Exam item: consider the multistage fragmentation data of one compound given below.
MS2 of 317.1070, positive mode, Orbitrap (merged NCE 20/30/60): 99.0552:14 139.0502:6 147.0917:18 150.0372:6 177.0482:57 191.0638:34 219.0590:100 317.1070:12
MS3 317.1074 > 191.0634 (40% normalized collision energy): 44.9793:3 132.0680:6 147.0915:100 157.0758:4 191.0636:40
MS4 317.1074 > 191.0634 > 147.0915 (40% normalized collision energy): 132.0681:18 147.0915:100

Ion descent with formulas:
C15H17N4O2S+ -(C5H6N2O2)-> C10H11N2S+ -(CS)-> C9H11N2+
Question: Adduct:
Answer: [M+H]+
Question: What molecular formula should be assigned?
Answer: C15H16N4O2S
Question: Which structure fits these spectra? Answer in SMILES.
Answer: Cc1cc(NC(=O)CSc2nc3cc(C)c(C)cc3[nH]2)no1
